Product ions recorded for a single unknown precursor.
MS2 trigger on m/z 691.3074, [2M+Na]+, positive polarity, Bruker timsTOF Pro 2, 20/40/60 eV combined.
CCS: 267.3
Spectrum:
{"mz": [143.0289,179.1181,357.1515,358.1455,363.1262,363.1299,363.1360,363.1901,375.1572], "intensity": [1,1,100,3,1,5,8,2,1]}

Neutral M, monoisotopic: 334.1605. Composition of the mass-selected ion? C34H40F4N8NaO2+. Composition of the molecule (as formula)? C17H20F2N4O. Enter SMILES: n1cc2c(C(=O)N3CC(F)C(F)C3)cc(C3CC3)nc2n1C(C)C.
